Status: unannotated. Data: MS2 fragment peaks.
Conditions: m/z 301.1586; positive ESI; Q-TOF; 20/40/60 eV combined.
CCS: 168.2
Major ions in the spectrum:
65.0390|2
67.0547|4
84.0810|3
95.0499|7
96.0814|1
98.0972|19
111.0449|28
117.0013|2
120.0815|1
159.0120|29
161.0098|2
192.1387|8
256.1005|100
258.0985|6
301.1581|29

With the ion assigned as [M+H]+, the free molecule has mass 301.1586 - 1.0073 = 300.1513.
Only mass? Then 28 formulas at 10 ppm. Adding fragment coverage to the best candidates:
C12H18F2N6O +1.0 ppm, 83%
C14H24N2O3S +1.9 ppm, 96%
C11H25FN2O4S -1.9 ppm, 92%
C9H25ClN6OS +4.7 ppm, 88%
With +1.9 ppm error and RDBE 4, C14H24N2O3S fits the fragments better than the alternatives.
Fragment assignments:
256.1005 C12H18NO3S+, loss of dimethylamine or ethylamine (C2H7N)
159.0120 C6H7O3S+, loss of C8H18N2
98.0972 C6H12N+, loss of C8H13NO3S
95.0499 C6H7O+, loss of C8H18N2O2S
67.0547 C5H7+, loss of C9H18N2O3S
Compound: ({1-[(2,5-dimethylfuran-3-yl)sulfonyl]piperidin-4-yl}methyl)(ethyl)amine. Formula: C14H24N2O3S. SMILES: CCNCC1CCN(S(=O)(=O)c2cc(C)oc2C)CC1.
